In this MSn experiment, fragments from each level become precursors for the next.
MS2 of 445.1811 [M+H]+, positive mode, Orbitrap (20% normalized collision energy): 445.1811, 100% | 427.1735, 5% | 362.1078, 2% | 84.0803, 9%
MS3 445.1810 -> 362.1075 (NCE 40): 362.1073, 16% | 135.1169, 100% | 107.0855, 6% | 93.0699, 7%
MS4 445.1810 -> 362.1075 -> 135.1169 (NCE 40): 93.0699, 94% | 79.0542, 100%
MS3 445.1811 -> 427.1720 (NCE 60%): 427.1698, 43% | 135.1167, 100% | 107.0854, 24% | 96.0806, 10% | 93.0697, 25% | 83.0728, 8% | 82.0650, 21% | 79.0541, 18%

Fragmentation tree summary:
C25H31Cl2N2O+ -(C5H9N)-> C20H22Cl2NO+ -(C10H7Cl2NO)-> C10H15+
C25H31Cl2N2O+ -(H2O)-> C25H29Cl2N2+
Q: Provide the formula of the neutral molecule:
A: C25H30Cl2N2O
Q: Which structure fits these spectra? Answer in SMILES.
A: OC(c1cc(C23CC4CC(CC(C4)C2)C3)nc2c(Cl)cc(Cl)cc12)C1CCCCN1
